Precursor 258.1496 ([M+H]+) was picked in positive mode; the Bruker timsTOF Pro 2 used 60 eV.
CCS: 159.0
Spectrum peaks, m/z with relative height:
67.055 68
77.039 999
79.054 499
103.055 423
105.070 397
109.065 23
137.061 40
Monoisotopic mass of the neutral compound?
257.1416
Which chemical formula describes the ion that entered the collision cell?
C16H20NO2+
What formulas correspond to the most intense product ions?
103.055 C8H7+; 79.054 C6H7+; 77.039 C6H5+
What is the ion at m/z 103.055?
C8H7+
Which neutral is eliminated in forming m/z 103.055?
C8H13NO2
Are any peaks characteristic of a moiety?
77.039 = phenyl
Elemental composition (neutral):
C16H19NO2
Equivalents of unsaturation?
8
Groups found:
amide, benzene ring, furan
What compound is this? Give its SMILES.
Cc1oc(C)c(C(=O)NCCc2ccccc2)c1C
